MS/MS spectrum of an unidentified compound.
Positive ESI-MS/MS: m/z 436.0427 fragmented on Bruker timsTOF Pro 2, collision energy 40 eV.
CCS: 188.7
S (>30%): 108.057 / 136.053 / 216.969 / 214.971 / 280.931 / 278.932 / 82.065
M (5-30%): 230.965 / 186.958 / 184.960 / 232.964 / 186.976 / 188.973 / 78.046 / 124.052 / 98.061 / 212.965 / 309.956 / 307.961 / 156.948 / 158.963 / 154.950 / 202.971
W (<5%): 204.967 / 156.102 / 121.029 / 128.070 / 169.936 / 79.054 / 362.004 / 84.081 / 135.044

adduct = [M+H]+
formula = C16H22BrNO6S
smiles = CCOC(=O)C1CCN(S(=O)(=O)c2cc(OC)c(Br)cc2OC)CC1
name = ethyl 1-(4-bromo-2,5-dimethoxybenzenesulfonyl)piperidine-4-carboxylate
